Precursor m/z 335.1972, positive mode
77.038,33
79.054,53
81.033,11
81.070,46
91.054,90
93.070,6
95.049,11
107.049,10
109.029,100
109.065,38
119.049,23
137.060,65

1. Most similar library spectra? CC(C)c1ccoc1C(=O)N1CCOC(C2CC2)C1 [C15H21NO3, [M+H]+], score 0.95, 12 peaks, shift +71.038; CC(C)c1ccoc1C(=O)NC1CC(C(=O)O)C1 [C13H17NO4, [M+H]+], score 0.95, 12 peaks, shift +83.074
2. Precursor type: [M+H]+
3. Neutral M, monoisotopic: 334.1893
4. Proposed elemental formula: C18H26N2O4
5. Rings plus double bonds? 7
6. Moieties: amide; piperidine; furan
7. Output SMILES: CC(C)c1ccoc1C(=O)N1CCC(C2CCC(C(N)=O)O2)CC1
8. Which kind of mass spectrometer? Bruker timsTOF Pro 2
9. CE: 60 eV
10. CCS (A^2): 173.9
